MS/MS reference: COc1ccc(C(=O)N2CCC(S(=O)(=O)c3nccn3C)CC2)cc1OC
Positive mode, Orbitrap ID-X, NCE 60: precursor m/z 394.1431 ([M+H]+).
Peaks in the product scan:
79.0539	89
94.0410	53
95.0488	51
105.0443	25
109.0644	47
122.0359	72
137.0594	44
155.0699	160
165.0543	999
187.0022	23
